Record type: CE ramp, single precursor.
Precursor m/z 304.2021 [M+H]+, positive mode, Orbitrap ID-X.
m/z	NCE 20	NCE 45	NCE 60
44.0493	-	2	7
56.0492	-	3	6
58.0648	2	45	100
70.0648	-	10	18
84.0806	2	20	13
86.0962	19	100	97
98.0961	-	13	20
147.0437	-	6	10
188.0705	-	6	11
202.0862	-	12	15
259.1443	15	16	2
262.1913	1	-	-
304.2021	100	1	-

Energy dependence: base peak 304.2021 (C17H26N3O2+) at low CE -> 58.0648 (C3H8N+) at high CE.
Which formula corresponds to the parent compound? C17H25N3O2
Q: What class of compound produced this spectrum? Phenylpropanoids and polyketides > Coumarins and derivatives
What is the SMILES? CN(C)CCCNCCCNc1cc(=O)oc2ccccc12
Proposed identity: 4-[(3-{[3-(dimethylamino)propyl]amino}propyl)amino]-2H-chromen-2-one
